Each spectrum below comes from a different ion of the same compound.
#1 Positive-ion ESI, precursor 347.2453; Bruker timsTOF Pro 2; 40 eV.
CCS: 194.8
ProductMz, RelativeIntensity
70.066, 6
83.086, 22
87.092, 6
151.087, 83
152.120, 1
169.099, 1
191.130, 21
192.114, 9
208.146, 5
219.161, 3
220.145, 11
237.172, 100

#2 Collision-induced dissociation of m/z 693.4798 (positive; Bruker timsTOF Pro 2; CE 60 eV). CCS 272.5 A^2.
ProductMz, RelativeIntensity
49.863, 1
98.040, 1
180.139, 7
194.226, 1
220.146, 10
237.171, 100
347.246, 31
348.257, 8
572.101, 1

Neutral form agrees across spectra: 346.2380 from 347.2453 as [M+H]+, 346.2363 from 693.4798 as [2M+H]+.
1. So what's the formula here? C19H30N4O2
2. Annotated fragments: from the [M+H]+ precursor, 237.172 C12H21N4O+, 220.145 C12H18N3O+, 191.130 C10H15N4+, 151.087 C8H11N2O+, 83.086 C6H11+
3. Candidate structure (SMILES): CC(C)Cc1cc(C(=O)NC2CCN(C(=O)C3CCCCC3)C2)[nH]n1
